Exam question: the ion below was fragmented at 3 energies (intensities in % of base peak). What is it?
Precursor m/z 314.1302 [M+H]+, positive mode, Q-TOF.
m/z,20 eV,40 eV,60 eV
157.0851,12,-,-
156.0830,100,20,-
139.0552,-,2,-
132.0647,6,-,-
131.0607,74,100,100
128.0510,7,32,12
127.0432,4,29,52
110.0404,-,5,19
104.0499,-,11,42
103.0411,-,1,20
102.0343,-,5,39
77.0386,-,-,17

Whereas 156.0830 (C8H11FNO+) is the most intense fragment under gentle conditions, 131.0607 (C8H7N2+) prevails under harsh ones.
1. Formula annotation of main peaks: 156.0830 C8H11FNO+, 131.0607 C8H7N2+, 128.0510 C6H7FNO+, 127.0432 C6H6FNO+, 110.0404 C6H5FN+, 104.0499 C7H6N+, 103.0411 C7H5N+, 102.0343 C7H4N+
2. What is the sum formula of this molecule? C17H16FN3O2
3. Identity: 2-[(4-cyanophenyl)amino]-N-(2-ethoxy-4-fluorophenyl)acetamide
4. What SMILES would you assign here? CCOc1cc(F)ccc1NC(=O)CNc1ccc(C#N)cc1
